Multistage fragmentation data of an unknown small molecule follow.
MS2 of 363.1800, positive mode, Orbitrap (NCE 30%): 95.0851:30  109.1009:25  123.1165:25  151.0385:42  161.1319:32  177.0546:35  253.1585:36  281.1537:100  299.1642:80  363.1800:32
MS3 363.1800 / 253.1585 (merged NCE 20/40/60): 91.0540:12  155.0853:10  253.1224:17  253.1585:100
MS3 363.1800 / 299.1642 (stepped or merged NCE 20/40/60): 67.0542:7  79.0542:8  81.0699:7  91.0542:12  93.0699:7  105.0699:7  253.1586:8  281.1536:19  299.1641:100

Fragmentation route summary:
C20H27O6+, minus C2H6O5 gives C18H21O+
C20H27O6+, minus CH4O3 gives C19H23O3+
Which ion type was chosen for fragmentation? [M+H]+. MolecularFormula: C20H26O6. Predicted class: Lipids and lipid-like molecules > Prenol lipids. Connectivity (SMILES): C1(=C)C(=O)C23C(=O)OC4CCC(C)(C)C5C(O)OCC45C2CCC1C3O. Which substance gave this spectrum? Enmein, 13-deoxy-19-hydroxy-, (19R)-.
